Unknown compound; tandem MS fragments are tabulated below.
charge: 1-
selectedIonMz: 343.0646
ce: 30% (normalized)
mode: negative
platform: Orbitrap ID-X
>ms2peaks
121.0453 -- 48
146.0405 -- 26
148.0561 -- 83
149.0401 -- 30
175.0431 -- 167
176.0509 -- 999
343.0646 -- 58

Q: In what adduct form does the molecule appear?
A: [M-H]-
Q: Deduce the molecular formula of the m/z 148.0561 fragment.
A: C9H7FN-
Q: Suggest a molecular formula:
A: C18H14ClFN2O2
Q: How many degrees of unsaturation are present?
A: 12
Q: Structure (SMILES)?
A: Cc1c(Cl)cccc1NC(=O)Cc1cc(-c2ccc(F)cc2)on1
